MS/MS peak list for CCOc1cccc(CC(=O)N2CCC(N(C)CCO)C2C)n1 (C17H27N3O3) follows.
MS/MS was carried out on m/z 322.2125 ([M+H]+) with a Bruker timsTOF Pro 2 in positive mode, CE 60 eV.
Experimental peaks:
77.0386   0.119; 80.0491   1.000; 81.0331   0.217; 82.0652   0.064; 84.0804   0.521; 91.0543   0.113; 93.0698   0.056; 98.0962   0.063; 108.0444   0.442; 108.0801   0.067; 136.0395   0.149; 136.0759   0.336
